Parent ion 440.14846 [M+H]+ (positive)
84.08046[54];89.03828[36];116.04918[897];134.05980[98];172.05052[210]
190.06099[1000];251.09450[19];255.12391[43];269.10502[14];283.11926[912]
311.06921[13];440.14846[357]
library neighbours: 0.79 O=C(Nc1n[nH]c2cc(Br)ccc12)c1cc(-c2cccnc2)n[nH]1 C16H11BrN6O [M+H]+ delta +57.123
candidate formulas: C22H22ClN5O3 (+0.2 ppm), C13H24F3N3O10 (-0.4 ppm), C19H28ClF2NO4S (+3.7 ppm); 109 CHNOPSFCl formulas within 5 ppm
formula: C22H22ClN5O3
fragments: 283.11926 C15H15N4O2+, 172.05052 C9H6N3O+, 116.04918 C8H6N+
groups: amide; methoxy; benzene ring; pyridine; piperidine; pyrazole; aryl chloride
name: N-(5-CHLORO-2-METHOXYPHENYL)-1-[5-(PYRIDIN-2-YL)-1H-PYRAZOLE-3-CARBONYL]PIPERIDINE-3-CARBOXAMIDE
smiles: COc1ccc(Cl)cc1NC(=O)C1CCCN(C(=O)c2cc(-c3ccccn3)n[nH]2)C1
instrument: Orbitrap ID-X
collision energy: merged NCE 20/30/60
